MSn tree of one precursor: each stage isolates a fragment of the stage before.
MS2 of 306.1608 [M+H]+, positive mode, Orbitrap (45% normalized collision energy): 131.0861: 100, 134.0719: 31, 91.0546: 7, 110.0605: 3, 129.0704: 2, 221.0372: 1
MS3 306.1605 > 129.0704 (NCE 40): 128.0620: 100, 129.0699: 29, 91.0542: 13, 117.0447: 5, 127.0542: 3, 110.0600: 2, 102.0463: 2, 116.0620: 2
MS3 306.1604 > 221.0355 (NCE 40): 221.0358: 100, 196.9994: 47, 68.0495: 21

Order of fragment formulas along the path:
C19H20N3O+ -(C9H11N3O)-> C10H9+
{"formula": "C19H19N3O", "smiles": "Cc1cccnc1-c1noc(CC2CCCc3ccccc32)n1"}
